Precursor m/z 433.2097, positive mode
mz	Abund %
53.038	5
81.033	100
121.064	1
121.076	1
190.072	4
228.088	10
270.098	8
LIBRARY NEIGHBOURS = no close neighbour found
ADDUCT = [M+H]+
CANDIDATE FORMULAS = C22H24N8O2 (+0.5 ppm), C20H29N6O3P (-3.4 ppm), C18H32ClF3N2O4 (+5.0 ppm); 72 CHNOPSFCl formulas within 5 ppm
FORMULA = C22H24N8O2
FRAGMENTS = 270.098 C13H12N5O2+, 228.088 C11H10N5O+, 81.033 C5H5O+
SMILES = O=C(CCc1nnc2ccc(NCc3ccco3)nn12)N1CCN(c2ccccn2)CC1
INSTRUMENT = Orbitrap ID-X
COLLISION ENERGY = NCE 60%
